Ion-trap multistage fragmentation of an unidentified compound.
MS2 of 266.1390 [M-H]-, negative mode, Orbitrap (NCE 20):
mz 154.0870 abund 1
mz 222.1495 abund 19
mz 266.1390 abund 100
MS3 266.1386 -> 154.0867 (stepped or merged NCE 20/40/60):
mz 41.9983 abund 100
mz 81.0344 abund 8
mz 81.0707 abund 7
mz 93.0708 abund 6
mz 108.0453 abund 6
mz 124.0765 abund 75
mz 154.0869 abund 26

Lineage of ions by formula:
C14H20NO4- -(C6H8O2)-> C8H12NO2-
Question: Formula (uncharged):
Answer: C14H21NO4
Question: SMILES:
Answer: O=C(O)C1CCCN(C(=O)C2CC23CCOCC3)C1
